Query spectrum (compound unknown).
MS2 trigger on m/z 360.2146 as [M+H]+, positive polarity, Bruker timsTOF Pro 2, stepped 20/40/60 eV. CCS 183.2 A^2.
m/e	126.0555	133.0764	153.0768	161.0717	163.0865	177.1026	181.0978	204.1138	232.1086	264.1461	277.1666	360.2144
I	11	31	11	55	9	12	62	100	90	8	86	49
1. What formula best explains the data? C17H25N7O2
2. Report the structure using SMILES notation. CCN1C(=O)CC(C(=O)NCCn2cnnc2C)C1c1cnn(C)c1C
